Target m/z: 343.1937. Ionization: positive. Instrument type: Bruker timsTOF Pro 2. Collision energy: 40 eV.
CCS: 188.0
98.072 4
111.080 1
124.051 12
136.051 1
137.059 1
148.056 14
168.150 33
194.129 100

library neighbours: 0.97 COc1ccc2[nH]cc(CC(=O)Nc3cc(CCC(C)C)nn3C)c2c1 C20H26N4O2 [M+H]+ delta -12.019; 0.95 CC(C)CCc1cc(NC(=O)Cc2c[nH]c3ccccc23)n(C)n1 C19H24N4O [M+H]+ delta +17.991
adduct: [M+H]+
candidate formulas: C19H23FN4O (+2.4 ppm), C19H31FS2 (+3.8 ppm), C12H20F2N10 (+6.9 ppm); 41 CHNOPSFCl formulas within 10 ppm
formula: C19H23FN4O
fragments: 194.129 C10H16N3O+; 168.150 C9H18N3+; 148.056 C9H7FN+
smiles: CC(C)CCc1cc(NC(=O)Cc2c[nH]c3ccc(F)cc23)n(C)n1
